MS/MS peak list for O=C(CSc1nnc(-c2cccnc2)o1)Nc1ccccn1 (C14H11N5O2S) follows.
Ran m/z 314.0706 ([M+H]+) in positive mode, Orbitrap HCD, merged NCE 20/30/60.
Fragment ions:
**abundant** 107.0601 [C6H7N2+], 135.0551 [C7H7N2O+]
**less abundant** 95.0601 [C5H7N2+], 96.0441, 105.0444 [C6H5N2+], 106.0285 [C6H4NO+], 121.0394 [C6H5N2O+], 134.0474 [C7H6N2O+], 139.0323 [C6H7N2S+], 167.0273 [C7H7N2OS+], 314.0706 [C14H12N5O2S+]
**low abundance** 78.0335 [C5H4N+], 94.0522 [C5H6N2+], 112.0213, 123.0551 [C6H7N2O+], 210.0333
